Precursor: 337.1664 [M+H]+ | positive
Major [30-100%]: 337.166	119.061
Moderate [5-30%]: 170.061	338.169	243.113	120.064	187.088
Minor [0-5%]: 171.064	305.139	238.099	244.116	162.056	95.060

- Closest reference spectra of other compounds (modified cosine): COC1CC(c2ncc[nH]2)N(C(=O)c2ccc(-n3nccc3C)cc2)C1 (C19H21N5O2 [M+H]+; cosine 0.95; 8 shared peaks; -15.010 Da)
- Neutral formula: C19H20N4O2
- Interpreted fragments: 243.113 C14H15N2O2+, 170.061 C11H8NO+, 119.061 C7H7N2+
- Predicted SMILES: COC1CC(c2ncc[nH]2)N(C(=O)c2ccc3nccc(C)c3c2)C1
- MS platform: Bruker timsTOF Pro 2
- Collision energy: 20 eV
- Collision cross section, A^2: 184.6
